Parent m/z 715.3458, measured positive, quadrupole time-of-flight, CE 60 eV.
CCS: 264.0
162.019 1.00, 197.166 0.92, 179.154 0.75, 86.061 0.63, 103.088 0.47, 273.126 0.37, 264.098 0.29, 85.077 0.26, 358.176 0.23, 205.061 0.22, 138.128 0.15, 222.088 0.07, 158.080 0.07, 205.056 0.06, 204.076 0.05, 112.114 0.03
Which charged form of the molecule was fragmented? [2M+H]+
Theoretical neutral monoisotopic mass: 357.1689
MolecularFormula: C19H23N3O4
Structural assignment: CC(=O)N1CCN(C(=O)c2ccc3oc(=O)[nH]c3c2)CC12CCCCC2
What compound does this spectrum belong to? 5-{1-acetyl-1,4-diazaspiro[5.5]undecane-4-carbonyl}-2,3-dihydro-1,3-benzoxazol-2-one
